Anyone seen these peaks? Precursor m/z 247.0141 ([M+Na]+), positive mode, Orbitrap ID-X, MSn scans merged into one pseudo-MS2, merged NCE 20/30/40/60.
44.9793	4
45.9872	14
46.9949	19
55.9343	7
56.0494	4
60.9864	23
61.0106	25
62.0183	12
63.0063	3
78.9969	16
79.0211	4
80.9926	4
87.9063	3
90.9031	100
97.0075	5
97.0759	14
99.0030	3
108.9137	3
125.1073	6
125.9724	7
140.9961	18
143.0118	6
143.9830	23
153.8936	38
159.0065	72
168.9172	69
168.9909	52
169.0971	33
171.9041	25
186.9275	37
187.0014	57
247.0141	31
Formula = C9H8N2O3S
Groups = carboxylic acid, thiazole, pyrimidine
Smiles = Cc1sc2ncc(C(=O)O)c(=O)n2c1C
